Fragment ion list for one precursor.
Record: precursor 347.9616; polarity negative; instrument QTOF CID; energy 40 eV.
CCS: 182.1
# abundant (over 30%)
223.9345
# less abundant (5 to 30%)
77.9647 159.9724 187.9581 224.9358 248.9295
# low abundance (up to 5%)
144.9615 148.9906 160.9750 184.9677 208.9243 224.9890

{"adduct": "[M-H]-", "formula": "C11H9Cl2N3O4S", "name": "3-(2,3-dichlorobenzenesulfonamido)-1-methyl-1H-pyrazole-5-carboxylic acid", "smiles": "c1(Cl)c(Cl)cccc1S(=O)(=O)Nc1cc(C(=O)O)n(C)n1"}
